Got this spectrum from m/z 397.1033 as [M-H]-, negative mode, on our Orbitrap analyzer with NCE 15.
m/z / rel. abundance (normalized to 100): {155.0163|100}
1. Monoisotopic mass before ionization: 398.1100
2. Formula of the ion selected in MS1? C21H18FN2O3S-
3. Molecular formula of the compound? C21H19FN2O3S
4. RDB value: 13
5. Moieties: sulfonamide; benzene ring; aryl fluoride
6. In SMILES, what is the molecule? Cc1ccc(S(=O)(=O)NN=Cc2ccc(OCc3ccccc3F)cc2)cc1
7. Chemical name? N'-{4-[(2-fluorobenzyl)oxy]benzylidene}-4-methylbenzenesulfonohydrazide
